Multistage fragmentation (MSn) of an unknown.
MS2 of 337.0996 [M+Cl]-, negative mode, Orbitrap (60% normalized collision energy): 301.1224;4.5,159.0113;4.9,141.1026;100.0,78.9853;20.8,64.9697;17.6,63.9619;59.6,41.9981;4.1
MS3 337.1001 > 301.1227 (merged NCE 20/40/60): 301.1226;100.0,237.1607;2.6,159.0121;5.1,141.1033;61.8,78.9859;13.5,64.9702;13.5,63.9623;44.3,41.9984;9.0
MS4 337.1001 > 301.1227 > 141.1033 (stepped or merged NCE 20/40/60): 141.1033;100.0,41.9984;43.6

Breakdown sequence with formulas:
C13H22ClN2O4S- -(ClH)-> C13H21N2O4S- -(C6H8O3S)-> C7H13N2O-
Anyone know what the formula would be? C13H22N2O4S. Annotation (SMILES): O=C(CC1CCS(=O)(=O)C1)NNC(=O)C1CCCCC1. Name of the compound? N'-[2-(1,1-dioxidotetrahydro-3-thienyl)acetyl]cyclohexanecarbohydrazide.
